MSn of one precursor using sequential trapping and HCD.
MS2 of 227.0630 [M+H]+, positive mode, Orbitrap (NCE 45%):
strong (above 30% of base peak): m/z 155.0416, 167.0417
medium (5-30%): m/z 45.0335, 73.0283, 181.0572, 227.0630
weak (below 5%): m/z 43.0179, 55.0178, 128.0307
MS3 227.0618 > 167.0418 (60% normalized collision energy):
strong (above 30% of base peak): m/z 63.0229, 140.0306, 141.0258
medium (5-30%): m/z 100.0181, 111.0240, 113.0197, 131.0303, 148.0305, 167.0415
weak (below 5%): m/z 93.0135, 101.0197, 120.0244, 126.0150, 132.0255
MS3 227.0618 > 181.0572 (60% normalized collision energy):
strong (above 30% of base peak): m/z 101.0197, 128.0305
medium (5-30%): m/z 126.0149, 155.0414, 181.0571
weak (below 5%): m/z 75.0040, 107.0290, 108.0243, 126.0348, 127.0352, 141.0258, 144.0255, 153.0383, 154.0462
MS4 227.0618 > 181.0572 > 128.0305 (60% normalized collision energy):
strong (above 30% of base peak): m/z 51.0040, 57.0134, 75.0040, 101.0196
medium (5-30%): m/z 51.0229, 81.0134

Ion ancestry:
C10H9F2N2O2+ -(C2H4O2)-> C8H5F2N2+
C10H9F2N2O2+ -(CH2O2)-> C9H7F2N2+ -(C3H3N)-> C6H4F2N+
Anyone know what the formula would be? C10H8F2N2O2. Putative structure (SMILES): O=C(O)CCn1cnc2cc(F)c(F)cc21.
